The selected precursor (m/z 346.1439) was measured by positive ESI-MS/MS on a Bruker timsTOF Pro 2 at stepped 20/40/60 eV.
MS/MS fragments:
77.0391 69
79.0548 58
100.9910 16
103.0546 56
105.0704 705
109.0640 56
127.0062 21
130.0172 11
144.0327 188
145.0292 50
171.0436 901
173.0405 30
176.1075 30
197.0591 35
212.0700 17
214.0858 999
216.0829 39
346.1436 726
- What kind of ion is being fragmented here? [M+H]+
- Substructure-indicative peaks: 77.0391 = phenyl
- Formula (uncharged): C17H20ClN5O
- SMILES: Cc1ccccc1CC(=O)N1CCN(c2ncnc(N)c2Cl)CC1
